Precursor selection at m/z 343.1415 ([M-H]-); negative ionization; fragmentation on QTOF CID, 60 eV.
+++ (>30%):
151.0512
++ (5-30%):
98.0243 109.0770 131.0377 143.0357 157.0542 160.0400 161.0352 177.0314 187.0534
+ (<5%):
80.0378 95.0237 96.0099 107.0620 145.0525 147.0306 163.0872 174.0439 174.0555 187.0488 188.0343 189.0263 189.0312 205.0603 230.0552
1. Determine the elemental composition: C17H20N4O4
2. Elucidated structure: Cc1ccc([N+](=O)[O-])cc1NC(=O)CCc1nc(C2CCCC2)no1
